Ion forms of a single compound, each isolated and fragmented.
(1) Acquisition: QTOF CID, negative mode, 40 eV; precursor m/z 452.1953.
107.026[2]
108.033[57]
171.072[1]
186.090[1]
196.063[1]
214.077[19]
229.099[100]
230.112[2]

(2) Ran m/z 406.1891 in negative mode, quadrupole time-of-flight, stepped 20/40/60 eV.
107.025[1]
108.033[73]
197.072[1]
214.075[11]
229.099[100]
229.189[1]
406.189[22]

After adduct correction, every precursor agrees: 407.1971 from 452.1953 as [M+HCOO]-, 407.1964 from 406.1891 as [M-H]-.
{"formula": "C22H25N5O3", "fragments": "from the [M+HCOO]- precursor, 229.099 C13H13N2O2-", "smiles": "Cc1ccc(Oc2ccc(NC(=O)NCc3cccnc3N(C)C)cn2)c(OC)c1"}
